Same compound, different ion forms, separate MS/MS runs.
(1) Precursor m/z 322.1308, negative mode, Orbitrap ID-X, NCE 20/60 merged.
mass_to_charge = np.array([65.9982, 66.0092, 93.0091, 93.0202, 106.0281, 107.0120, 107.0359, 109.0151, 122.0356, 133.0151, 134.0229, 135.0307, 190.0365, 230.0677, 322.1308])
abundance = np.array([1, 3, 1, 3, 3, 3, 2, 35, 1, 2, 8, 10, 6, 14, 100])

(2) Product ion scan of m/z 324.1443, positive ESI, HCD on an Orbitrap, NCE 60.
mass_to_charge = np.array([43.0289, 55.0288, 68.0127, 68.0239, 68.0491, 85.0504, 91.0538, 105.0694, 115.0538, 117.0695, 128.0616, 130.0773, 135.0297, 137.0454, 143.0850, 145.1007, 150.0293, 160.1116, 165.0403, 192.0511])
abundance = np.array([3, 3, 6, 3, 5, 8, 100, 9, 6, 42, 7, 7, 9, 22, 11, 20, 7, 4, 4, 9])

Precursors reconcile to 323.1381 from 322.1308 as [M-H]-; 323.1370 from 324.1443 as [M+H]+.
What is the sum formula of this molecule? C17H17N5O2. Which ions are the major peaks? from the [M-H]- precursor, 230.0677 C10H8N5O2-; 190.0365 C7H4N5O2-; 135.0307 C5H3N4O-; 134.0229 C5H2N4O-. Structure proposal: c12nc[nH]n1c(=O)cc(C(=O)N1CCC(Cc3ccccc3)C1)n2.
